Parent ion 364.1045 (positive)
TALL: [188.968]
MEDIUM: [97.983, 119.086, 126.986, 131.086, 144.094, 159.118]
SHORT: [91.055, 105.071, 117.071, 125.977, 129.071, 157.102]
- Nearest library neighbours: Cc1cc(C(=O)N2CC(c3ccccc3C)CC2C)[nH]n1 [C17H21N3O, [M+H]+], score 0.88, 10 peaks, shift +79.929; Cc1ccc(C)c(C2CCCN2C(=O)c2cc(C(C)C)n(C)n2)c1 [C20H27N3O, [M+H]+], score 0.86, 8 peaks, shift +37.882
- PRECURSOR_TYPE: [M+H]+
- Provide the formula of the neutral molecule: C18H21NO3S2
- Product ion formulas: 188.968 C6H5O3S2+; 159.118 C12H15+; 144.094 C11H12+; 131.086 C10H11+; 129.071 C10H9+; 119.086 C9H11+
- What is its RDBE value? 9
- Structure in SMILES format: Cc1ccc(C2CCN(C(=O)c3ccc(S(C)(=O)=O)s3)C2)c(C)c1
- Library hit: 3-(2,4-dimethylphenyl)-1-(5-methanesulfonylthiophene-2-carbonyl)pyrrolidine
- MS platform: Bruker timsTOF Pro 2
- Which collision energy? 40 eV
- CCS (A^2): 192.1
